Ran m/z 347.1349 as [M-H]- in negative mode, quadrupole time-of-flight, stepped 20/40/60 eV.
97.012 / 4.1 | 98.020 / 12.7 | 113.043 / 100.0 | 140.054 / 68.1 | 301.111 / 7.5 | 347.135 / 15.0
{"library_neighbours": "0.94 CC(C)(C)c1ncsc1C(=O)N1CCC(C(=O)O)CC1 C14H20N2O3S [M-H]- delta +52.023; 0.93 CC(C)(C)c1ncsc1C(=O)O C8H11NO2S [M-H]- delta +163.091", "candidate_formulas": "C9H23ClF2N8S (-0.3 ppm), C17H21FN4OS (+0.5 ppm), C17H24N4S2 (-5.9 ppm); 68 CHNOPSFCl formulas within 10 ppm", "formula": "C17H21FN4OS", "fragments": "301.111 C15H17N4OS-, 140.054 C7H10NS-", "name": "4-tert-butyl-N-[1-(3-fluoropyridin-2-yl)pyrrolidin-3-yl]-1,3-thiazole-5-carboxamide", "smiles": "CC(C)(C)c1ncsc1C(=O)NC1CCN(c2ncccc2F)C1"}
